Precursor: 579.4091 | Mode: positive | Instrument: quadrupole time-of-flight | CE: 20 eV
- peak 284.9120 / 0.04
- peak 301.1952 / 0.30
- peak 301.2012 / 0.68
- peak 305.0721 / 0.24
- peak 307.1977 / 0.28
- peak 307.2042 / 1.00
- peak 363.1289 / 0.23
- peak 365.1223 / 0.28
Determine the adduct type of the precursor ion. [2M+Na]+. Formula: C15H26N4O.
